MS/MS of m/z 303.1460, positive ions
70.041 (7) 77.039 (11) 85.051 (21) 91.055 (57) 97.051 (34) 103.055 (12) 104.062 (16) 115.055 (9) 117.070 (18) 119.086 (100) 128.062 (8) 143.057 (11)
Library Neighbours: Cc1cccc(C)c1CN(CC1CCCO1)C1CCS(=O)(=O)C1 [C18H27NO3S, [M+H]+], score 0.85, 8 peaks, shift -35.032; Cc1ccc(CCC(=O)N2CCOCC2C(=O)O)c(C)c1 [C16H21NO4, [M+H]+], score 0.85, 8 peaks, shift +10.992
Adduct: [M+H]+
Candidate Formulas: C8H24ClN6O2P (+0.1 ppm), C15H18N4O3 (+2.8 ppm), C9H20F2N4O5 (-4.8 ppm), C10H19ClN8O (+5.6 ppm); 31 CHNOPSFCl formulas within 10 ppm
Formula: C15H18N4O3
Fragments: 119.086 C9H11+, 117.070 C9H9+, 97.051 C3H5N4+, 91.055 C7H7+, 85.051 C2H5N4+
Diagnostic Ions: 91.055 = benzyl/tropylium, 77.039 = phenyl
Smiles: Cc1ccc(CCC(=O)Nc2ncn(CC(=O)O)n2)c(C)c1
Instrument: Bruker timsTOF Pro 2
Collision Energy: 60 eV
